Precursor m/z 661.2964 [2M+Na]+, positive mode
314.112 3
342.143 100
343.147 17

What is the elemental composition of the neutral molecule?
C16H21N3O4
Give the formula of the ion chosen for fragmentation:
C32H42N6NaO8+
Unsaturation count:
8
Substance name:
ethyl 5-({[1-methyl-5-(propan-2-yl)-1H-pyrazol-3-yl]formamido}methyl)furan-2-carboxylate
Structure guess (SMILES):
c1(C(C)C)cc(C(=O)NCc2ccc(C(=O)OCC)o2)nn1C
Which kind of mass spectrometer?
Bruker timsTOF Pro 2
Collision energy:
20/40/60 eV combined
CCS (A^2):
249.0
